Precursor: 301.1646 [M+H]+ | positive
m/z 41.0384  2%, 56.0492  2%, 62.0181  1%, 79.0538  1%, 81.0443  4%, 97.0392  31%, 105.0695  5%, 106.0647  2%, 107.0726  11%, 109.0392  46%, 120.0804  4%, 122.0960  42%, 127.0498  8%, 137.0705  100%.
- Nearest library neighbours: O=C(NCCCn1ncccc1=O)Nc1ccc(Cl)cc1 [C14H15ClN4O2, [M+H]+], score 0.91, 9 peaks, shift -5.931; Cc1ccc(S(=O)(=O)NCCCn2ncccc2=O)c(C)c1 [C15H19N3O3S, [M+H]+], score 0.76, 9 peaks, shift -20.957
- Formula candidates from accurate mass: C11H20F4N4O (0.0 ppm), C10H25ClN4O4 (+3.0 ppm), C14H19F3N4 (+3.8 ppm), C16H20N4O2 (-4.3 ppm), C16H25FO2S (+4.6 ppm); 16 CHNOPSFCl formulas within 5 ppm
- Molecular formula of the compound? C16H20N4O2
- Formula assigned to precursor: C16H21N4O2+
- Which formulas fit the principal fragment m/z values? 137.0705 C7H9N2O+, 122.0960 C8H12N+, 109.0392 C5H5N2O+
- Calc. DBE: 9
- Propose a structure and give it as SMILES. Cc1ccc(NC(=O)NCCCn2ncccc2=O)c(C)c1
- Instrument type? Orbitrap ID-X
- Collision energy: 60% (normalized)
